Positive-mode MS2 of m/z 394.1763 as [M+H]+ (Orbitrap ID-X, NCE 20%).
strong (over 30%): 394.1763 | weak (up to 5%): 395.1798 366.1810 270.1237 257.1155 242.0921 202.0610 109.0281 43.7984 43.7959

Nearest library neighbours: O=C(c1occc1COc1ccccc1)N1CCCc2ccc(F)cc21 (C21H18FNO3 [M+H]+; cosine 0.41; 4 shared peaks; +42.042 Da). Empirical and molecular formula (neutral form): C22H23N3O4. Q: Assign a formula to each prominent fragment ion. 109.0281 C6H5O2+. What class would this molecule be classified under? Diazines / Pyrimidines and pyrimidine derivatives. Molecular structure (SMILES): c1ccc(Oc2cnc(N)nc2-c2ccc(OCC(=C)C)cc2O)c(OCC)c1.
